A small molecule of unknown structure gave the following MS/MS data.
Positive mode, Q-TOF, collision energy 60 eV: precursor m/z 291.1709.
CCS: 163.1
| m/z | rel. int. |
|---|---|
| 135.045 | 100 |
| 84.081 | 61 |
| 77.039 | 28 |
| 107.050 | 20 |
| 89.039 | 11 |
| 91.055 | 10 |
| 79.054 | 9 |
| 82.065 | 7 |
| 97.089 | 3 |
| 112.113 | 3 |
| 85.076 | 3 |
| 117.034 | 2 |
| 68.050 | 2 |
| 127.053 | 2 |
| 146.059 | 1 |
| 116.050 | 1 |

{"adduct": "[M+H]+", "neutral_mass": "290.1630", "precursor_ion": "C16H23N2O3+", "fragments": "135.045 C8H7O2+, 107.050 C7H7O+, 91.055 C7H7+, 89.039 C7H5+, 84.081 C5H10N+, 82.065 C5H8N+, 79.054 C6H7+, 77.039 C6H5+", "diagnostic_ions": "91.055 = benzyl/tropylium; 77.039 = phenyl", "formula": "C16H22N2O3", "rdbe": "7", "groups": "carboxylic acid, amide, tertiary amine, benzene ring, pyrrolidine", "smiles": "CC1C(N(C)C)CCN1C(=O)Cc1cccc(C(=O)O)c1", "name": "3-{2-[3-(dimethylamino)-2-methylpyrrolidin-1-yl]-2-oxoethyl}benzoic acid"}
